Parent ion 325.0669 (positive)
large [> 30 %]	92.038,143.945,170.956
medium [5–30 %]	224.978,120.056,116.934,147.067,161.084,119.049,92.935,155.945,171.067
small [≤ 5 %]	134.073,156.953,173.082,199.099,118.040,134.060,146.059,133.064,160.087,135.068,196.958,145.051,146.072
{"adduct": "[M+H]+", "formula": "C13H17BrN4O", "fragments": "224.978 C7H6BrN4+, 147.067 C7H7N4+, 120.056 C6H6N3+", "smiles": "N1(c2nnc3ccc(Br)cn23)CCC(C)(OC)CC1", "instrument": "Bruker timsTOF Pro 2", "collision_energy": "60 eV", "ccs": "168.1"}
